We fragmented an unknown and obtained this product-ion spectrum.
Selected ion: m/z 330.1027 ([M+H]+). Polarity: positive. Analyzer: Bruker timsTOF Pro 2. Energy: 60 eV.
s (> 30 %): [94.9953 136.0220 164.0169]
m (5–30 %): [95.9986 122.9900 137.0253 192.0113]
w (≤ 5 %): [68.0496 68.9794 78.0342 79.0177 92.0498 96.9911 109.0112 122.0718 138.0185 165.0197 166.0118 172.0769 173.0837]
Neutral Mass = 329.0946
Precursor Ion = C15H16N5O2S+
Fragments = 192.0113 C9H6NO2S+, 164.0169 C8H6NOS+, 136.0220 C7H6NS+, 79.0177 C5H3O+, 68.0496 C4H6N+
Formula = C15H15N5O2S
Rdbe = 11
Groups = amide; furan; thiazole
Smiles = n1c(C2CC2)n[nH]c1CNC(=O)c1coc(-c2csc(C)n2)c1
Name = N-[(3-cyclopropyl-1H-1,2,4-triazol-5-yl)methyl]-5-(2-methyl-1,3-thiazol-4-yl)furan-3-carboxamide
